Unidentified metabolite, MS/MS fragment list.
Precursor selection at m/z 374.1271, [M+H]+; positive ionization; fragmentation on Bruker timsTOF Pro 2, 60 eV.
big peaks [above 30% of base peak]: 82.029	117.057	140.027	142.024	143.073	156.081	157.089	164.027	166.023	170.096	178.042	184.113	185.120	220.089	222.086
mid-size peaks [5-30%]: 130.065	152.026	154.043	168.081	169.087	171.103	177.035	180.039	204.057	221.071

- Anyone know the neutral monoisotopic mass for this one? 373.1193
- Assign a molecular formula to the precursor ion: C19H21ClN3O3+
- what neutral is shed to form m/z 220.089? C6H6N2O3
- Identify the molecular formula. C19H20ClN3O3
- Which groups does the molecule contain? amide; benzene ring; pyrimidine; aryl chloride
- Enter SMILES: c1(=O)ccn(CC(=O)N2CC3(CCCC3)c3cccc(Cl)c32)c(=O)n1C
